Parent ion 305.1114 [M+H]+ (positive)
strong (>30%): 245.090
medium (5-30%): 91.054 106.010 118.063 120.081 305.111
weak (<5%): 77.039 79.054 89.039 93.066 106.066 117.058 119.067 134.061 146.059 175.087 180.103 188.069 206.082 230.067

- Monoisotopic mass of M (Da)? 304.1035
- Composition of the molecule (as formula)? C13H15F3N2O3
- In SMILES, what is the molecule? COC(=O)CNc1cc(C(=O)NCC(F)(F)F)ccc1C
- Instrument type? Bruker timsTOF Pro 2
- Energy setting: stepped 20/40/60 eV
- Collision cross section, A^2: 172.5
